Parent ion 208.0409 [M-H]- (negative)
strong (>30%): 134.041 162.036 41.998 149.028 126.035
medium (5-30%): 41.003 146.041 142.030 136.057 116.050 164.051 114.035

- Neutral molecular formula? C10H8FNO3
- Which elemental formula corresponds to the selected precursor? C10H7FNO3-
- From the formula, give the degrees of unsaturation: 7
- Annotated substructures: carboxylic acid, lactam, benzene ring, aryl fluoride
- Resolved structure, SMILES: O=C1CC(C(=O)O)c2ccc(F)cc2N1
- MS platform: Orbitrap ID-X
- CE: NCE 60%
